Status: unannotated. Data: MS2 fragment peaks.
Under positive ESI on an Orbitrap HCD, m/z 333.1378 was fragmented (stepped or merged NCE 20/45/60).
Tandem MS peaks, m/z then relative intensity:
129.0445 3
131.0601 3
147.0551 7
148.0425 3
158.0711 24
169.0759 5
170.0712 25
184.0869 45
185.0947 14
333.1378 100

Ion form [M+H]+; neutral M computed as 333.1378 - 1.0073 = 332.1305.
5 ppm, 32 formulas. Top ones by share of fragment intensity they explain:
C16H20N4O2S -0.5 ppm, 100%
C14H14F2N8 -1.3 ppm, 95%
C16H17F5N2 -2.0 ppm, 91%
C9H17FN10OS +4.1 ppm, 100%
Result: C16H20N4O2S (-0.5 ppm, RDBE 9). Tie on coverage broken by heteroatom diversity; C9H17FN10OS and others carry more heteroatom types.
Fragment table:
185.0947 C11H11N3+, loss of C5H10NO2S
184.0869 C11H10N3+, loss of C5H11NO2S
170.0712 C10H8N3+, loss of C6H13NO2S
169.0759 C11H9N2+, loss of C5H12N2O2S
158.0711 C9H8N3+, loss of C7H13NO2S
The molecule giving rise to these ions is CN(CC1CN(c2cnc3ccccc3n2)C1)S(=O)(=O)C1CC1 (C16H20N4O2S).
